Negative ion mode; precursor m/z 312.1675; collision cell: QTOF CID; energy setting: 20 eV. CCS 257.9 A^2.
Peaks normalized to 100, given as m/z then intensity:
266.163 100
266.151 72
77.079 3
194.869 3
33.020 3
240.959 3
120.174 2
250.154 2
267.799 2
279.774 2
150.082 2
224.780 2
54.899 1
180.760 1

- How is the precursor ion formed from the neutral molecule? [M+HCOO]-
- Formula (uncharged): C12H21N5O2
- Putative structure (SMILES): CC1CCC(NC(=O)NCc2n[nH]c(=O)n2C)CC1
